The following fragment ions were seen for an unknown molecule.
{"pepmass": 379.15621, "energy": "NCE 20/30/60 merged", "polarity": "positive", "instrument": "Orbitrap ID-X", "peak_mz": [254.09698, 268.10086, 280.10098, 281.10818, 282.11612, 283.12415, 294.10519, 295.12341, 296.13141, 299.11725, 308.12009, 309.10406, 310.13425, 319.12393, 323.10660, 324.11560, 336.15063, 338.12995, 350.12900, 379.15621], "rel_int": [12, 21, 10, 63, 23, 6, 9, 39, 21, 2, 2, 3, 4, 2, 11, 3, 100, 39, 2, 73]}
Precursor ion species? [M+H]+. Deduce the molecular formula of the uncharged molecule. C24H18N4O. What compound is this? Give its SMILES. Cn1c2ccccc2c2c3c(c4c5ccccc5n(CCC#N)c4c21)CNC3=O.
